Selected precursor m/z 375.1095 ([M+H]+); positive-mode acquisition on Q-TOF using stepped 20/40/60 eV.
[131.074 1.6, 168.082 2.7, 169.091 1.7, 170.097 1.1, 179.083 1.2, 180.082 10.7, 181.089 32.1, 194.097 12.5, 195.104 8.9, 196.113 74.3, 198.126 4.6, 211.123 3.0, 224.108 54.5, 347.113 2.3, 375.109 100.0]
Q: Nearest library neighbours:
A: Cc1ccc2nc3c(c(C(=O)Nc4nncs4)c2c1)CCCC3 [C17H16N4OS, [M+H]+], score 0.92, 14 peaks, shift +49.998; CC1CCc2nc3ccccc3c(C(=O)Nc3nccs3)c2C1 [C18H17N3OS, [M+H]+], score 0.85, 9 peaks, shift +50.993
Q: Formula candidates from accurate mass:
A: C18H16F2N4OS (+2.5 ppm), C12H25Cl2N4O3P (-5.1 ppm), C15H20FN2O6P (-5.6 ppm), C14H23N4O2PS2 (+5.9 ppm); 139 CHNOPSFCl formulas within 10 ppm
Q: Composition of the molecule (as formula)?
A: C18H16F2N4OS
Q: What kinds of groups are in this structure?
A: amide, benzene ring, pyridine
Q: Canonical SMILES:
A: c12ccc(C)cc1c(C(=O)Nc1nnc(C(F)F)s1)c1c(n2)CCCC1
